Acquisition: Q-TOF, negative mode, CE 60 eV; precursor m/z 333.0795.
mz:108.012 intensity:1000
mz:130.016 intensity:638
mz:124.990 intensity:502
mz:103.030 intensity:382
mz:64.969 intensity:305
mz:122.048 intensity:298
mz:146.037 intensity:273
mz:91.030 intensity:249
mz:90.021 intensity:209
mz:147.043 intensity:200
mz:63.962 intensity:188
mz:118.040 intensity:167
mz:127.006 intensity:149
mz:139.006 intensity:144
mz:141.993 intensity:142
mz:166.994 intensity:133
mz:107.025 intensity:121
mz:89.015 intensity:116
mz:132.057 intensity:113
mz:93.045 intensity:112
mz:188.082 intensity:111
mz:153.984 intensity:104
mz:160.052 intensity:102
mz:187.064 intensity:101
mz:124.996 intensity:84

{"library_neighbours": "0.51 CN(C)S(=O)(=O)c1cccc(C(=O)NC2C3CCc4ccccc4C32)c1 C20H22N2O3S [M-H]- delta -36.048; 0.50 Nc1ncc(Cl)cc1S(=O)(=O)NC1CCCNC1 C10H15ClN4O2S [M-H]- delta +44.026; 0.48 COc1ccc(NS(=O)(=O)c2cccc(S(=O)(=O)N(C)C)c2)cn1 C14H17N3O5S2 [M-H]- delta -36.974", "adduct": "[M-H]-", "candidate_formulas": "C12H19ClN4O3S (+0.4 ppm), C10H24ClN2O4PS (-4.5 ppm), C10H23O8PS (+4.9 ppm), C10H15F5N4OS (-5.7 ppm), C18H20ClO2P (-6.5 ppm); 93 CHNOPSFCl formulas within 10 ppm", "formula": "C12H19ClN4O3S", "fragments": "124.990 C5H2ClN2-; 103.030 C6H3N2-; 64.969 HO2S-", "groups": "amide, sulfonamide, pyridine, aryl chloride", "smiles": "CCCNC(=O)CNS(=O)(=O)c1cnc(NCC)c(Cl)c1"}
